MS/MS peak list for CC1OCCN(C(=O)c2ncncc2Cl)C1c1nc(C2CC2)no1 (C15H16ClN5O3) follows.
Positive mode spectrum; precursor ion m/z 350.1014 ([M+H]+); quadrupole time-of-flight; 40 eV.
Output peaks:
	84.0449,44
	85.9792,7
	99.0683,100
	112.9909,51
	126.0563,8
	129.0220,31
	140.9857,22
	141.0219,9
	169.0171,6
	176.0824,4
	180.0339,5
	184.0278,6
	196.0287,5
	198.0430,4
	212.0594,47
	240.0543,30
Collision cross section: 175.1
